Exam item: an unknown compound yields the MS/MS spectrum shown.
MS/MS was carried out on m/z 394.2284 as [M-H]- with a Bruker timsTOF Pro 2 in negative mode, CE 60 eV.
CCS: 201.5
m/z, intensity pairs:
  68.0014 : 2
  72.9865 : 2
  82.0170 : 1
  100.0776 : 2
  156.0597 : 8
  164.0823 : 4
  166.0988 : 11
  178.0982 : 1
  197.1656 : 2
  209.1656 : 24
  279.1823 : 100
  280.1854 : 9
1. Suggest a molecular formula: C19H33N5O2S
2. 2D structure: CC(C)(C)C(=O)NCC1CCCN(CC(=O)Nc2nnc(C(C)(C)C)s2)C1
